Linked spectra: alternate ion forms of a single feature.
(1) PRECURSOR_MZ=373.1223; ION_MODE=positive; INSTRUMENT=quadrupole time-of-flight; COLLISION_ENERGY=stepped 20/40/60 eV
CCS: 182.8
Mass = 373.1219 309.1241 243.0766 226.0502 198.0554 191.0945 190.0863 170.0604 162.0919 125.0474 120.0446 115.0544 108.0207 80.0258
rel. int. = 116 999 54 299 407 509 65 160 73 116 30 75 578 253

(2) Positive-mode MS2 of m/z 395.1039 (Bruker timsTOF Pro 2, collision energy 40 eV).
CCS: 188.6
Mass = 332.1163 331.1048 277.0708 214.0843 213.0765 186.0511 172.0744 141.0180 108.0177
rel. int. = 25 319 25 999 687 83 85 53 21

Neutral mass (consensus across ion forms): 372.1150 from 373.1223 as [M+H]+, 372.1147 from 395.1039 as [M+Na]+
1. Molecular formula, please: C19H20N2O4S
2. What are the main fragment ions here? from the [M+Na]+ precursor, 331.1048 C18H16N2NaO3+; 214.0843 C11H13NNaO2+; 213.0765 C11H12NNaO2+; 172.0744 C9H11NNaO+
3. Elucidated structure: CS(=O)C1(CNC(=O)c2ccc(COc3ccccc3C#N)o2)CCC1
